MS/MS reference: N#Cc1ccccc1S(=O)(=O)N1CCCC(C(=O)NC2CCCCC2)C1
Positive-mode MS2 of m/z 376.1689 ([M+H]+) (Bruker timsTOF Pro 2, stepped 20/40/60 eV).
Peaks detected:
strong [> 30 %]: [249.0703 [C12H13N2O2S+],277.0651 [C13H13N2O3S+],294.0911 [C13H16N3O3S+],376.1705 [C19H26N3O3S+]]
medium [5–30 %]: [100.1133 [C6H14N+],102.0349 [C7H4N+],130.0409,165.9967 [C7H4NO2S+],183.0235,195.0235]
weak [≤ 5 %]: [221.0395]
CCS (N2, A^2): 189.2
